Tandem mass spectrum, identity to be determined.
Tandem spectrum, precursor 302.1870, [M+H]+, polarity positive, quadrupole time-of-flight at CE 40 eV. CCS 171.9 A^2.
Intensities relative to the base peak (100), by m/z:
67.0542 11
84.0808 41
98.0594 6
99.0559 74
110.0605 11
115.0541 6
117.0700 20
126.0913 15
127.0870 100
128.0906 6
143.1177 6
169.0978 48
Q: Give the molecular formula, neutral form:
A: C17H23N3O2
Q: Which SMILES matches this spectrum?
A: CC(=O)NC1CCN(C(=O)NC2CC2c2ccccc2)CC1
